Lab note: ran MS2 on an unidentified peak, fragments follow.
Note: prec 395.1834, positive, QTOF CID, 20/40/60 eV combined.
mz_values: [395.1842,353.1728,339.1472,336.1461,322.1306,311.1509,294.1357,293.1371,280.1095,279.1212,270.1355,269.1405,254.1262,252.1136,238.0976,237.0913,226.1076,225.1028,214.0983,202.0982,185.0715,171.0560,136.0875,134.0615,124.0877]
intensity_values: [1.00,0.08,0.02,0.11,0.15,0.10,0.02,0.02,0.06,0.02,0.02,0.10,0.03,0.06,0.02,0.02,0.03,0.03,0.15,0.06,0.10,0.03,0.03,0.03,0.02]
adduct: [M+H]+
fragments: 336.1461 C18H18N5O2+, 322.1306 C17H16N5O2+, 311.1509 C17H19N4O2+, 214.0983 C12H12N3O+, 185.0715 C11H9N2O+
formula: C20H22N6O3
name: N-{1-[2-(4-methoxyphenyl)pyrimidin-4-yl]-3-(3-methyl-1,2,4-oxadiazol-5-yl)pyrrolidin-3-yl}acetamide
smiles: COc1ccc(-c2nccc(N3CCC(NC(C)=O)(c4nc(C)no4)C3)n2)cc1
